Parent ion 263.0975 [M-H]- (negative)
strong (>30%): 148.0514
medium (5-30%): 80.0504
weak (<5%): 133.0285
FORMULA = C12H16N4OS
GROUPS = amide
SMILES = C(c1nnc(NC(=O)c2cccn2C)s1)C(C)C
INSTRUMENT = Bruker timsTOF Pro 2
COLLISION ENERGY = 40 eV
CCS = 166.3
